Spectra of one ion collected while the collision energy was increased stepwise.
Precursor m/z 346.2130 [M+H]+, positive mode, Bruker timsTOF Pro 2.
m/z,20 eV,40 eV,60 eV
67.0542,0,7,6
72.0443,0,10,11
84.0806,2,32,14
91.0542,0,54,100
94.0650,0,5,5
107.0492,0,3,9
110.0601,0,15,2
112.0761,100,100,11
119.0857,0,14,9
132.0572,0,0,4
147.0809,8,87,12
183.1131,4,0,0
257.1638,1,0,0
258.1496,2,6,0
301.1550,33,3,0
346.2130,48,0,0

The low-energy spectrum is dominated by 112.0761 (C6H10NO+), the high-energy spectrum by 91.0542 (C7H7+).
Note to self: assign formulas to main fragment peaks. 301.1550 C17H21N2O3+; 147.0809 C10H11O+; 119.0857 C9H11+; 112.0761 C6H10NO+; 110.0601 C6H8NO+; 91.0542 C7H7+; 84.0806 C5H10N+; 72.0443 C3H6NO+. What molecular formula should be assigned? C19H27N3O3. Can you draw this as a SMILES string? CC(NC(=O)C1CCN(C(=O)N(C)C)CC1)C1COc2ccccc21.
